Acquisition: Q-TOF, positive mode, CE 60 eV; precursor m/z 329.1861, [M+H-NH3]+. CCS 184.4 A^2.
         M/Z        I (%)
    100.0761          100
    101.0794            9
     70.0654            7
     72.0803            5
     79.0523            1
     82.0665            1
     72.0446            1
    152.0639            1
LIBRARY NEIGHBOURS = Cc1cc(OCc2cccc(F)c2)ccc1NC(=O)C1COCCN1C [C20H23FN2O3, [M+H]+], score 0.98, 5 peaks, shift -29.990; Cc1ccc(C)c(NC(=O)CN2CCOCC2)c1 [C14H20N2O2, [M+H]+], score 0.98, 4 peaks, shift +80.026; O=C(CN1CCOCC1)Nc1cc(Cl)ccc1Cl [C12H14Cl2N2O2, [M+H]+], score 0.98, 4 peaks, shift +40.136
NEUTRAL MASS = 345.2052
CANDIDATE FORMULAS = C19H27N3O3 (+0.4 ppm), C9H25F2N9O3 (+1.5 ppm), C14H30F3N3OS (-2.3 ppm), C15H31N5S2 (+9.5 ppm); 26 CHNOPSFCl formulas within 10 ppm
FORMULA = C19H27N3O3
FRAGMENTS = 100.0761 C5H10NO+; 72.0803 C4H10N+; 70.0654 C4H8N+
DIAGNOSTIC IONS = 100.0761 = methylene-morpholinium
RDBE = 8
GROUPS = amide, primary amine, tertiary amine, benzene ring, piperidine, morpholine
SMILES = NC1CC2(CCN(C(=O)CN3CCOCC3)CC2)Oc2ccccc21
